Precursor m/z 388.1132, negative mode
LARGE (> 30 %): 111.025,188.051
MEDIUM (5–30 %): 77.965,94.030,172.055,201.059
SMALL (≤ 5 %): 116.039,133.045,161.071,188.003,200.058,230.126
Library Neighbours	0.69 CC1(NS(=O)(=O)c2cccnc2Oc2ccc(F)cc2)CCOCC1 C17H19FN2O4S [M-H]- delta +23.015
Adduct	[M-H]-
Formula	C19H20FN3O3S
Fragments	111.025 C6H4FO-, 94.030 C5H4NO-, 77.965 NO2S-
Smiles	O=S(=O)(NC12CC3CCC(N3)C1C2)c1cccnc1Oc1ccc(F)cc1
Name	rac-N-[(1R,2R,4R,6S)-9-azatricyclo[4.2.1.0,2,4]nonan-4-yl]-2-(4-fluorophenoxy)pyridine-3-sulfonamide
Instrument	Bruker timsTOF Pro 2
Collision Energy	60 eV
Ccs	187.2
